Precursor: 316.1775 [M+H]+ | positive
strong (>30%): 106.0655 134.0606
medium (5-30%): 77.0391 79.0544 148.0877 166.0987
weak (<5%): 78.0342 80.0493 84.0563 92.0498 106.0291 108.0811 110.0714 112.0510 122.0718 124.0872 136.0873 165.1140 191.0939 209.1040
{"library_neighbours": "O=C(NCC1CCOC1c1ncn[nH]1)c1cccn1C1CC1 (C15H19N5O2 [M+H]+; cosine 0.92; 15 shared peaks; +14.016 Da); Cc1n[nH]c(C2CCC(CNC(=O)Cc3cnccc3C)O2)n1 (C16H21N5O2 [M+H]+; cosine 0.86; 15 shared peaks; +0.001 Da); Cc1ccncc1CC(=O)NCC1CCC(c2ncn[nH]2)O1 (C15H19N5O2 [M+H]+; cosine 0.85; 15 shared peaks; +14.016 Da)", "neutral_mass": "315.1695", "formula": "C16H21N5O2", "fragments": "148.0877 C8H10N3+; 134.0606 C8H8NO+; 106.0655 C7H8N+", "groups": "amide", "smiles": "Cc1n[nH]c(C2CCC(CNC(=O)c3cccn3C3CC3)O2)n1", "instrument": "Bruker timsTOF Pro 2", "collision_energy": "40 eV", "ccs": "174.5"}
